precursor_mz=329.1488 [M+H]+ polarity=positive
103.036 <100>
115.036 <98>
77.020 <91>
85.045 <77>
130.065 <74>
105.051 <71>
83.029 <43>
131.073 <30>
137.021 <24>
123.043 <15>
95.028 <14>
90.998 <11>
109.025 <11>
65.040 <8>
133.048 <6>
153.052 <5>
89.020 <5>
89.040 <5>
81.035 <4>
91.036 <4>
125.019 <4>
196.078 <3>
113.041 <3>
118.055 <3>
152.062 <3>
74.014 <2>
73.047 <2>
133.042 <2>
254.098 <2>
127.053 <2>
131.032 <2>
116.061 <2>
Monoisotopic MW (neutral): 328.1399. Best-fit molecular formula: C16H19F3N2O2. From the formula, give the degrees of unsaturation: 7. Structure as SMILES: NC1c2ccccc2CC1NC(=O)C1(C(F)(F)F)CCOCC1. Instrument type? Bruker timsTOF Pro 2. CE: 60 eV. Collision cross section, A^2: 175.5.
